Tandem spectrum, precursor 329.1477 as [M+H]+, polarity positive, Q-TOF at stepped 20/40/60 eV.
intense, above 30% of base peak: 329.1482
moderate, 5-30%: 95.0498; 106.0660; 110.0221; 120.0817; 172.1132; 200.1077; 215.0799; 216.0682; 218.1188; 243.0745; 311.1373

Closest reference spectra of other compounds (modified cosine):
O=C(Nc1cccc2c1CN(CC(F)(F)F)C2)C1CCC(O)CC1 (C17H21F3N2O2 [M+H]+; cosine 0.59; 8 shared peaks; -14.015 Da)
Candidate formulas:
C16H19F3N2O2 (+1.7 ppm), C19H18F2N2O (+5.2 ppm), C13H23F3N2O2S (-8.6 ppm); 50 CHNOPSFCl formulas within 10 ppm
What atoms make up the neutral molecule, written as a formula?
C16H19F3N2O2
Give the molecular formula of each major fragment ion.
311.1373 C16H18F3N2O+, 243.0745 C11H10F3N2O+, 218.1188 C13H16NO2+, 215.0799 C10H10F3N2+, 110.0221 C3H3F3N+
What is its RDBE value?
7
So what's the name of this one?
1-hydroxy-N-[2-(2,2,2-trifluoroethyl)-2,3-dihydro-1H-isoindol-4-yl]cyclopentane-1-carboxamide
Enter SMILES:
O=C(Nc1cccc2c1CN(CC(F)(F)F)C2)C1(O)CCCC1
